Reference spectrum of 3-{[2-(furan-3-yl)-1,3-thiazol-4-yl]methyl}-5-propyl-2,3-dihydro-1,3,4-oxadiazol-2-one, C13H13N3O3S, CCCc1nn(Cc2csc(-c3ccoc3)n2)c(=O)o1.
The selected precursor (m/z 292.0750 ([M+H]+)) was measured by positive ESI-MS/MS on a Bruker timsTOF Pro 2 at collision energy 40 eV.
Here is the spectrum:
70.995 [48] 80.050 [41] 83.991 [5](C3H2NS+) 86.006 [15](C3H4NS+) 94.029 [38] 97.011 [5] 107.061 [5] 118.053 [5] 122.006 [8](C6H4NS+) 123.014 [9](C6H5NS+) 124.022 [28](C6H6NS+) 135.056 [4] 150.025 [4] 151.033 [25] 152.017 [9](C7H6NOS+) 164.017 [100](C8H6NOS+) 166.014 [6] 179.028 [46] 189.012 [14] 205.043 [5]
CCS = 164.0
